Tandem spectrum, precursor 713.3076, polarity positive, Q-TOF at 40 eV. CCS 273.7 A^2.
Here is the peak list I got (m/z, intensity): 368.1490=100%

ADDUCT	[2M+Na]+
FORMULA	C20H19N5O
FRAGMENTS	368.1490 C20H19N5NaO+
